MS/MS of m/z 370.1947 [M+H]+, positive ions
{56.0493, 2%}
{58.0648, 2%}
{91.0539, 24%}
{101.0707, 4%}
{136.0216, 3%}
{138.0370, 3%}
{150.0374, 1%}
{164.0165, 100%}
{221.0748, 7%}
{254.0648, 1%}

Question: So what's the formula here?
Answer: C21H27N3OS
Question: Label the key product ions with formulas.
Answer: 221.0748 C11H13N2OS+, 164.0165 C8H6NOS+, 136.0216 C7H6NS+, 91.0539 C7H7+
Question: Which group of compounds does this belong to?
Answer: Thienopyrroles
Question: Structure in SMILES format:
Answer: N(CCCN(Cc1ccccc1)C(C)C)C(=O)c1cc2sccc2n1C
Question: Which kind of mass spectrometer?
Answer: Orbitrap ID-X
Question: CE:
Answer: NCE 60
